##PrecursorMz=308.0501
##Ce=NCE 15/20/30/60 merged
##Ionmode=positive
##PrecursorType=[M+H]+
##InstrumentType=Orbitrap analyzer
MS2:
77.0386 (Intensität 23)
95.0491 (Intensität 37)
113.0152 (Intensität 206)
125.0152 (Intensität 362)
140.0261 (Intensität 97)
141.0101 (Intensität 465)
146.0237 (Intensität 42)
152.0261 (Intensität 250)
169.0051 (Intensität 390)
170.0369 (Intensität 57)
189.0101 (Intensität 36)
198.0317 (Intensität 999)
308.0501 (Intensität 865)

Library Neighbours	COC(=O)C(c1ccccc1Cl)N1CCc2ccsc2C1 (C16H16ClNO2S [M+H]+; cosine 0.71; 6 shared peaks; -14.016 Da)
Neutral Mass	307.0434
Candidate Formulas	C13H10FN3O3S (+0.4 ppm), C15H14ClNO2S (-1.8 ppm), C9H14F4NO2PS (+3.0 ppm); 35 CHNOPSFCl formulas within 5 ppm
Formula	C15H14ClNO2S
Diagnostic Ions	125.0152 = chlorobenzyl, 77.0386 = phenyl
Class	Carboxylic acids and derivatives
Smiles	O=C(O)C(c1ccccc1Cl)N1CCc2sccc2C1
Name	clopidogrel carboxylic acid
